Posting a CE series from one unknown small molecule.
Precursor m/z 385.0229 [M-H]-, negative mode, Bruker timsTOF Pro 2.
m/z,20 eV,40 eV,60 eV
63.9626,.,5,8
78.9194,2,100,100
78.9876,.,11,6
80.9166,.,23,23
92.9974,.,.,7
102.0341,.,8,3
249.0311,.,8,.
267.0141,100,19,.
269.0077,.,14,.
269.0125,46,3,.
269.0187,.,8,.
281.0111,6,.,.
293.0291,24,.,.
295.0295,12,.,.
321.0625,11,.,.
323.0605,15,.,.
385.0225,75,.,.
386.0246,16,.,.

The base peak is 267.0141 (C11H12BrN2O-) when the collision energy is low and 78.9194 (Br-) when it is high.
Predicted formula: C15H19BrN2O3S. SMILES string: O=C(CN1CCS(=O)(=O)CC1)NC1(c2ccc(Br)cc2)CC1.
